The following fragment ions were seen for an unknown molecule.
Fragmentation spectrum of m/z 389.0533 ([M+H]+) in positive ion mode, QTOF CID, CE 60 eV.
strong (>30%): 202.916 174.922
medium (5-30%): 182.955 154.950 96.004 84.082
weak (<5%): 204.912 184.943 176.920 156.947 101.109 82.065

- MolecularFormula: C15H21BrN2O3S
- 2D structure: CC(CS(=O)(=O)c1ccc(Br)cc1)C(=O)N1CCC(CN)C1
